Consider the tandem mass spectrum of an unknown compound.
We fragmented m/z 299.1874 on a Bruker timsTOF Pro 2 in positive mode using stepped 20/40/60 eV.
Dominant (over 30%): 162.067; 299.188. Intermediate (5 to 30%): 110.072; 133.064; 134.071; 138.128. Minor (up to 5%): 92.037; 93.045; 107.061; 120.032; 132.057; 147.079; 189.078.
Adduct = [M+H]+
Formula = C17H22N4O
Smiles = Cc1nnc2ccc(C(=O)N3CCCC3C3CCCC3)cn12
